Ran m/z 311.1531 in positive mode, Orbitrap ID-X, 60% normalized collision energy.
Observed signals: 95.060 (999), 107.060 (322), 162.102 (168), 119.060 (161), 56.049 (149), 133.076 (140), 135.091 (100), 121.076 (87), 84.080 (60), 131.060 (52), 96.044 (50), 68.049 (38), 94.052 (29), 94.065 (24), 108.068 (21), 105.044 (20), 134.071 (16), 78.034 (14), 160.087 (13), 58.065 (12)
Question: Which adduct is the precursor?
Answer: [M+H]+
Question: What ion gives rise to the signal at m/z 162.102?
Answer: C9H12N3+
Question: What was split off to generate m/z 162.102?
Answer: C5H11NO2S
Question: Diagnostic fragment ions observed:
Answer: 84.080 = tetrahydropyridinium (piperidine type)
Question: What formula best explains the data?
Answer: C14H22N4O2S
Question: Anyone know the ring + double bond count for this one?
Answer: 6
Question: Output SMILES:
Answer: O=S(=O)(N1CCCCC1)N1CCN(c2ccccn2)CC1
